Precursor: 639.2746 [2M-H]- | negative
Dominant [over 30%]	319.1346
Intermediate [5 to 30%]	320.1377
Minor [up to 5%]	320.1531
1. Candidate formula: C14H20N6OS
2. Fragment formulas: 319.1346 C14H19N6OS-
3. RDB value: 8
4. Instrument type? Bruker timsTOF Pro 2
5. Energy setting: 20 eV
6. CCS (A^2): 237.0
